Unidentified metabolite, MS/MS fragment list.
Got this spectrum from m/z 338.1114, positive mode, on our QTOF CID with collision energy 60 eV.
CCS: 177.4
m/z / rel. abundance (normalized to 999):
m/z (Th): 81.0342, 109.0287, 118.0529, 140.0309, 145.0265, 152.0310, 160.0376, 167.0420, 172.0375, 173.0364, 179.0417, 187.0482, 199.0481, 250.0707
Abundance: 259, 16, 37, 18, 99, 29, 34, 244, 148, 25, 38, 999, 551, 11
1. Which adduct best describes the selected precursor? [M+H]+
2. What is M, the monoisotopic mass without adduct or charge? 337.1038
3. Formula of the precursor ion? C16H15F3N3O2+
4. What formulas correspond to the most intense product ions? 199.0481 C9H6F3N2+, 187.0482 C8H6F3N2+, 167.0420 C8H5F2N2+
5. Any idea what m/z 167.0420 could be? C8H5F2N2+
6. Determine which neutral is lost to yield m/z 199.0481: C7H9NO2
7. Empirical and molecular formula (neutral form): C16H14F3N3O2
8. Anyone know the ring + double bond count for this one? 10
9. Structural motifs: amide, benzene ring, furan, imidazole, trifluoromethyl
10. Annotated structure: CN(Cc1nc2cc(C(F)(F)F)ccc2[nH]1)C(=O)Cc1ccoc1
